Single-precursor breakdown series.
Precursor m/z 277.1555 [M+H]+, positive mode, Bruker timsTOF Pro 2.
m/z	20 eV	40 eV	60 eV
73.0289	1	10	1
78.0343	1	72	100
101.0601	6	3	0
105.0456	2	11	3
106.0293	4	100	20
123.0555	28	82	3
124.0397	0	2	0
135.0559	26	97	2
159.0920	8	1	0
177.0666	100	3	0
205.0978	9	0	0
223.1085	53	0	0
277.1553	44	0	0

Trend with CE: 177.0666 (C9H9N2O2+) dominant early, 78.0343 (C5H4N+) dominant late.
Major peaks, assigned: 223.1085 C11H15N2O3+, 177.0666 C9H9N2O2+, 135.0559 C7H7N2O+, 123.0555 C6H7N2O+, 106.0293 C6H4NO+, 105.0456 C6H5N2+, 78.0343 C5H4N+, 73.0289 C3H5O2+. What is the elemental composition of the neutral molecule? C15H20N2O3. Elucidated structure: CCOC(=O)CCN(CC1CC1)C(=O)c1ccccn1.
